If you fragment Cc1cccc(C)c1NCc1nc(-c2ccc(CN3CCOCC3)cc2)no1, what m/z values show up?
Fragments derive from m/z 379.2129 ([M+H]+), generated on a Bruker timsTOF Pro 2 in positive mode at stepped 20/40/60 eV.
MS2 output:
79.0547=3 = C6H7+; 105.0707=17 = C8H9+; 117.0580=3 = C8H7N+; 132.0453=3; 132.0812=4 = C9H10N+; 134.0973=100 = C9H12N+; 159.0569=3 = C9H7N2O+; 274.1333=6 = C18H16N3+; 275.1275=3; 292.1453=30 = C18H18N3O+; 379.2138=39 = C22H27N4O2+
